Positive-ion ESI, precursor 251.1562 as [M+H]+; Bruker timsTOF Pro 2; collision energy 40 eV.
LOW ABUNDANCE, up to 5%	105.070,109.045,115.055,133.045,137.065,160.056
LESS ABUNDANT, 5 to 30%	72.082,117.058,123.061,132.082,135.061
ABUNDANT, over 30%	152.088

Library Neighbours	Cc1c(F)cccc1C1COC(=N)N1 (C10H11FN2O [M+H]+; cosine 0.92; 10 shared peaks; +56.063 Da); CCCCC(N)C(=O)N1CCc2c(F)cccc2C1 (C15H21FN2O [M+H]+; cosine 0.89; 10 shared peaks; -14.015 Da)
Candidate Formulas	C11H20F2N2O2 (-1.4 ppm), C14H19FN2O (+3.1 ppm), C12H24FO2P (-3.5 ppm), C14H22N2S (-5.8 ppm), C17H18N2 (+7.7 ppm); 8 CHNOPSFCl formulas within 10 ppm
Formula	C14H19FN2O
Smiles	CC(C)C(N)C(=O)N1CCc2c(F)cccc2C1
